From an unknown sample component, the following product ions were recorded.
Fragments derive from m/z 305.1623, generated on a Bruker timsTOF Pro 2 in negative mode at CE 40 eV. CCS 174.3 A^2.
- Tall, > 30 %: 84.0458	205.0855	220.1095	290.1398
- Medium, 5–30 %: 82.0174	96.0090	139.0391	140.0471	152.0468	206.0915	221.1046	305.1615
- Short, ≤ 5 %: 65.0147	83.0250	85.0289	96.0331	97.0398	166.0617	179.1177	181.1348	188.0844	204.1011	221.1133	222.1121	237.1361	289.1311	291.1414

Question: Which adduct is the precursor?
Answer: [M-H]-
Question: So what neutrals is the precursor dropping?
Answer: CH3 (a methyl radical) to 290.1398
Question: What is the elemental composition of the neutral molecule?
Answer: C15H22N4O3
Question: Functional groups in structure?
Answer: amide, methoxy, pyrazole
Question: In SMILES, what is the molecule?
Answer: COc1cc(C(=O)N2CCCCC(NC(=O)C3CC3)C2)n[nH]1
